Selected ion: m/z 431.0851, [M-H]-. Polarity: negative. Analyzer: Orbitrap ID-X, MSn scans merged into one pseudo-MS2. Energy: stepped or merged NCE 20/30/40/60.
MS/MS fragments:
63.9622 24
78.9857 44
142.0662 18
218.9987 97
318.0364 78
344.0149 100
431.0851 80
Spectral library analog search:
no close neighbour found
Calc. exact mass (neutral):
432.0911
Formula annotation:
C21H21ClN2O4S
What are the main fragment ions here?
344.0149 C17H11ClNO3S-, 318.0364 C16H13ClNO2S-, 78.9857 CH3O2S-, 63.9622 O2S-
Report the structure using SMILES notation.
O=C(CS(=O)(=O)c1cn(Cc2ccc(Cl)cc2)c2ccccc12)N1CCOCC1
